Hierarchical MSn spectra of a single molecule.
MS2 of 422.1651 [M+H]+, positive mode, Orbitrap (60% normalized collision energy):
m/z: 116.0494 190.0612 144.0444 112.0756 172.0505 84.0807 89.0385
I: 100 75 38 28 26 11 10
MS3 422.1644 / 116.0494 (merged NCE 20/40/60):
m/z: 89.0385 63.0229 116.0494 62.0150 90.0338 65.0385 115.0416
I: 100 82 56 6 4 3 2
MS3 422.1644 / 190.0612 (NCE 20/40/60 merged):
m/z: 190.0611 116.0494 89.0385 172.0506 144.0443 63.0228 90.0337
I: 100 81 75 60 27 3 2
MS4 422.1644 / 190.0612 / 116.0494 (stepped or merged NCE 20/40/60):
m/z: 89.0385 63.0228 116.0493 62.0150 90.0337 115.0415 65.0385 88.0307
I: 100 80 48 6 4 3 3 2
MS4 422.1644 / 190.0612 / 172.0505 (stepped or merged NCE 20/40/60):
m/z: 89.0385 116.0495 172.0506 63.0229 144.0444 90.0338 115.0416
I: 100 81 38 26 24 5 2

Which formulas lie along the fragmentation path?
C22H24N5O2S+, minus C14H18N4O2S gives C8H6N+
formula: C22H23N5O2S
smiles: N(C(=O)C1CCN(C(=O)c2cc(-c3ccncc3)n[nH]2)CC1)c1cccc(SC)c1
name: N-[3-(METHYLSULFANYL)PHENYL]-1-[5-(PYRIDIN-4-YL)-1H-PYRAZOLE-3-CARBONYL]PIPERIDINE-4-CARBOXAMIDE
